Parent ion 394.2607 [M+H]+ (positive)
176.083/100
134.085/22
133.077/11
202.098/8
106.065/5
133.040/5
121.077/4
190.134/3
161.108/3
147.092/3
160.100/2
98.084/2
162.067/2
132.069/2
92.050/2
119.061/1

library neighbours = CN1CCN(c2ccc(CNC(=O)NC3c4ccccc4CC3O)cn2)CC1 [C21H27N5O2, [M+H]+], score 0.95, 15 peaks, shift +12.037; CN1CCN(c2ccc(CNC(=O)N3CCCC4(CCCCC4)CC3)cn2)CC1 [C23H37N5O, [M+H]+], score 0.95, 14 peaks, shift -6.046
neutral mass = 393.2529
formula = C23H31N5O
fragments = 202.098 C11H12N3O+, 190.134 C11H16N3+, 176.083 C9H10N3O+, 134.085 C8H10N2+, 133.077 C8H9N2+, 133.040 C7H5N2O+, 121.077 C7H9N2+
smiles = c1nc(N2CCN(C)CC2)ccc1CNC(=O)N1CCC(Cc2ccccc2)C1
name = 3-benzyl-N-{[6-(4-methylpiperazin-1-yl)pyridin-3-yl]methyl}pyrrolidine-1-carboxamide
instrument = Bruker timsTOF Pro 2
collision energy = 60 eV
ccs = 209.9
